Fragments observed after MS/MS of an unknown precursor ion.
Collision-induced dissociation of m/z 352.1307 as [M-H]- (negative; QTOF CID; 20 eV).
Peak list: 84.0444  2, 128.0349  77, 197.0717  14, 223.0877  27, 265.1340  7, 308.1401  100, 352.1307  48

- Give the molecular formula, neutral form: C19H19N3O4
- Enter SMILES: CC(NC(=O)C1(C(=O)O)CC1)c1ccc(NC(=O)c2ccncc2)cc1
